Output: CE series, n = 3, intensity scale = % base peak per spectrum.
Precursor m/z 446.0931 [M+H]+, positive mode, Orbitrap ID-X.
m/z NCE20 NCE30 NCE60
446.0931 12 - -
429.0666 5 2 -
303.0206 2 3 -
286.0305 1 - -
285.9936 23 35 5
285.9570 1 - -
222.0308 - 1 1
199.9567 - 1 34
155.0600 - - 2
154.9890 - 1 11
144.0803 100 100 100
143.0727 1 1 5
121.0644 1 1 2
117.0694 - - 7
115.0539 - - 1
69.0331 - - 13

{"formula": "C21H20ClN3O4S", "smiles": "CC1CS(=O)(=O)N(c2ccc(C(=O)NCCc3c[nH]c4ccccc34)c(Cl)c2)C1=O"}
